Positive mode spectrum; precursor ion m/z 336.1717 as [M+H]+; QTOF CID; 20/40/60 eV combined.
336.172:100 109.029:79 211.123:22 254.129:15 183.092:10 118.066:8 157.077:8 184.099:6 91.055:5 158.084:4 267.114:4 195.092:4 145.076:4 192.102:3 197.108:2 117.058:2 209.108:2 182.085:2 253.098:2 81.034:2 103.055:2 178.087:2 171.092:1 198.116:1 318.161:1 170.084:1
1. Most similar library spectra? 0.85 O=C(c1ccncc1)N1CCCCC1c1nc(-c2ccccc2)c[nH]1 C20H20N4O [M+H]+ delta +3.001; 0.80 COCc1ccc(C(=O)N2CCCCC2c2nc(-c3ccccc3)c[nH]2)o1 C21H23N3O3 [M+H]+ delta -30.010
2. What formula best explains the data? C20H21N3O2
3. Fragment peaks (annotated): 254.129 C15H16N3O+; 211.123 C14H15N2+; 184.099 C12H12N2+; 183.092 C12H11N2+; 158.084 C10H10N2+; 157.077 C10H9N2+; 118.066 C8H8N+; 109.029 C6H5O2+
4. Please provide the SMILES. Cc1ccoc1C(=O)N1CCCCC1c1nc(-c2ccccc2)c[nH]1
